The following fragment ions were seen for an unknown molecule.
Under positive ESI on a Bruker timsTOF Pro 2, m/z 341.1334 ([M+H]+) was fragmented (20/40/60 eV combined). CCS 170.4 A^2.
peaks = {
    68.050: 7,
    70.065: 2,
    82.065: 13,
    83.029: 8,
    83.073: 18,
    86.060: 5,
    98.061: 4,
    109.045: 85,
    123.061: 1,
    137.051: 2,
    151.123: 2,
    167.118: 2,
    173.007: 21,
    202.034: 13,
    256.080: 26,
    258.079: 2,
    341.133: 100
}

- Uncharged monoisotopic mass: 340.1257
- Elemental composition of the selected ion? C16H22FN2O3S+
- m/z 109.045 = C7H6F+
- Elemental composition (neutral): C16H21FN2O3S
- Substructures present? lactam; sulfonamide; benzene ring; piperidine; aryl fluoride
- Output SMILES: Cc1c(F)cccc1S(=O)(=O)N1CCCC(N2CCCC2=O)C1
- Name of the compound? 1-[1-(3-fluoro-2-methylbenzenesulfonyl)piperidin-3-yl]pyrrolidin-2-one
